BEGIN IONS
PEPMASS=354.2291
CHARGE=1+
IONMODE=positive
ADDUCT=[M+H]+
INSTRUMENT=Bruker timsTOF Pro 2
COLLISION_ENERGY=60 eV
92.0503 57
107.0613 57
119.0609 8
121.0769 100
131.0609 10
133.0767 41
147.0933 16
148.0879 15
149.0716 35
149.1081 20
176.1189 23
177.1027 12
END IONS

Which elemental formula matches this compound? C20H27N5O
Formula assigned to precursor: C20H28N5O+
Unsaturation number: 10
Propose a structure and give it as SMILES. c1cnc(N2CCOCC2)c(CNC2CCN(c3ccncc3)CC2)c1
